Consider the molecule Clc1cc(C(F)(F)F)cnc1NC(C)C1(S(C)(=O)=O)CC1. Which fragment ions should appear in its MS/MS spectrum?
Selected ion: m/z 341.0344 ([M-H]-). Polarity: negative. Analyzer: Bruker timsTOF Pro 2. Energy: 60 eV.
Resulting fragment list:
       m/e         RA
    78.987       1000
    63.964        247
   145.021         78
   165.027         40
   193.999         37
CCS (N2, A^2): 167.9
